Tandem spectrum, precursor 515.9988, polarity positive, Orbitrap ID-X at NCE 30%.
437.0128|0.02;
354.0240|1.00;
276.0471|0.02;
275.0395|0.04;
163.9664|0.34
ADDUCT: [M+H]+
CANDIDATE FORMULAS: C20H13Cl2F2N3O5S (-1.1 ppm), C13H10Cl2F3N9O4S (+1.9 ppm), C21H11ClFN5O4S2 (-1.9 ppm), C17H13Cl2FN7O3PS (+3.1 ppm), C22H7F2NO12 (-4.1 ppm); 270 CHNOPSFCl formulas within 5 ppm
FORMULA: C20H13Cl2F2N3O5S
NAME: Oglemilast
SMILES: CS(=O)(=O)Nc1ccc2oc3c(OC(F)F)ccc(C(=O)Nc4c(Cl)cncc4Cl)c3c2c1
